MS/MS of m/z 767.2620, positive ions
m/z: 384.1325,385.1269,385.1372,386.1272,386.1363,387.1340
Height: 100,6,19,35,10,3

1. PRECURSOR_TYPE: [2M+H]+
2. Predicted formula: C18H18ClN7O
3. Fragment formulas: 384.1325 C18H19ClN7O+
4. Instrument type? Bruker timsTOF Pro 2
5. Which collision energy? 20 eV
6. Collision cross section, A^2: 259.1
